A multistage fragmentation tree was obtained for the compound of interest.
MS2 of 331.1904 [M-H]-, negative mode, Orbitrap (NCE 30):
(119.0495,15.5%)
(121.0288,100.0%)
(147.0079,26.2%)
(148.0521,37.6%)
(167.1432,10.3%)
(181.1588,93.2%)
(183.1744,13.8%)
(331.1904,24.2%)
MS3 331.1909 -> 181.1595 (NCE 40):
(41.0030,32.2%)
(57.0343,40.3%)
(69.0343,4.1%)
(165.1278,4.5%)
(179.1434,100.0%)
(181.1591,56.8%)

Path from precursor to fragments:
C20H27O4- -(C8H6O3)-> C12H21O-
Question: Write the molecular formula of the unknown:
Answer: C20H28O4
Question: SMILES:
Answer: CCCCC1CCC(C(C)OC(=O)c2ccccc2C(=O)O)CC1
